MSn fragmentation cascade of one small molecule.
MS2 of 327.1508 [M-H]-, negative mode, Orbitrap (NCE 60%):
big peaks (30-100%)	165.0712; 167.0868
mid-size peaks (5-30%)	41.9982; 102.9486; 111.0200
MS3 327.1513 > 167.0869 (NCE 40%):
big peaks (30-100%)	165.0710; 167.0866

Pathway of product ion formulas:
C19H20FN2O2- -(C6H9FN2O2)-> C13H11-
formula: C19H21FN2O2
smiles: CC(NC(=O)C(c1ccccc1)c1ccccc1)C(=O)NCCF
